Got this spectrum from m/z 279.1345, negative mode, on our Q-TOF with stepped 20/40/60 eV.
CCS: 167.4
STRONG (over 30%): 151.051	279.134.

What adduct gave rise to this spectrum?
[M-H]-
State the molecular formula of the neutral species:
C14H20N2O4
Putative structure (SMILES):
COc1ccnc(C(=O)NC(C)(CC(=O)O)C(C)C)c1
